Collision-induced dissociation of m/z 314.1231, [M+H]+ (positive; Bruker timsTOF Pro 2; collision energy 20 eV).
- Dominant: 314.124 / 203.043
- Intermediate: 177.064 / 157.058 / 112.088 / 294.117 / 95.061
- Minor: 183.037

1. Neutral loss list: FH (hydrogen fluoride) to 294.117
2. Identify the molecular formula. C13H14F3N5O
3. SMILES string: Cc1cc(NC(=O)NCCc2cn[nH]c2)cnc1C(F)(F)F
